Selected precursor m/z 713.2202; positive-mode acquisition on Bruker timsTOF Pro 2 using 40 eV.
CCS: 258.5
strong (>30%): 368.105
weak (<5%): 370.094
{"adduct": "[2M+Na]+", "neutral_mass": "345.1147", "formula": "C17H19N3O3S"}
